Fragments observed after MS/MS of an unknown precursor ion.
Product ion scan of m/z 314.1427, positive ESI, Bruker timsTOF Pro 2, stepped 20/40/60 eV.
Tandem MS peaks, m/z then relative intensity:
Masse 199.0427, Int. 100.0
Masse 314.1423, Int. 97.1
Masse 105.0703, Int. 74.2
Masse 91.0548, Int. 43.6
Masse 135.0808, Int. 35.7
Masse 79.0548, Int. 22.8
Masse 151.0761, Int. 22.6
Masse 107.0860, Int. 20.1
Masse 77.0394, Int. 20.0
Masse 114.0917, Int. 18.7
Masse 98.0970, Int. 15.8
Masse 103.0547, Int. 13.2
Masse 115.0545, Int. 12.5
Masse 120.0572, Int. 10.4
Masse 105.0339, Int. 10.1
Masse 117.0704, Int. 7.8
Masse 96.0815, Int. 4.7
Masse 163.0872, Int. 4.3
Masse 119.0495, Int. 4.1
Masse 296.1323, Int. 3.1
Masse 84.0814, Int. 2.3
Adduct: [M+H]+
Formula: C15H23NO4S
Groups: alcohol; methoxy; sulfonamide; benzene ring; pyrrolidine
Smiles: S(=O)(=O)(c1ccc(OC)c(C)c1C)N1CC(C)C(CO)C1
Name: [(3S,4S)-1-(4-methoxy-2,3-dimethylbenzenesulfonyl)-4-methylpyrrolidin-3-yl]methanol
